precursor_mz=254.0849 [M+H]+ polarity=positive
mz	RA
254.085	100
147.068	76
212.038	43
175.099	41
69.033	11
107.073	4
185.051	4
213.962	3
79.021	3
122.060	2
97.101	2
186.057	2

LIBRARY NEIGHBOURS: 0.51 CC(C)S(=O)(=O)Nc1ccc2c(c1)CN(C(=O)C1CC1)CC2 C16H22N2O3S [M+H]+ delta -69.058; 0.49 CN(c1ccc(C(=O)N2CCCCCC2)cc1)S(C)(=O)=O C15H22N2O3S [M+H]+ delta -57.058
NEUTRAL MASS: 253.0773
CANDIDATE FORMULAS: C10H9F2N5O (+0.4 ppm), C12H15NO3S (+1.4 ppm), C10H17F2NS2 (+2.3 ppm), C12H13ClFN3 (-2.3 ppm), C9H16FNO4S (-3.1 ppm); 8 CHNOPSFCl formulas within 5 ppm
FORMULA: C12H15NO3S
FRAGMENTS: 212.038 C9H10NO3S+, 175.099 C11H13NO+, 147.068 C9H9NO+
RDBE: 6
SMILES: CN(C(=O)C1CC1)c1ccc(S(C)(=O)=O)cc1
INSTRUMENT: Orbitrap ID-X
COLLISION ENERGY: NCE 20%
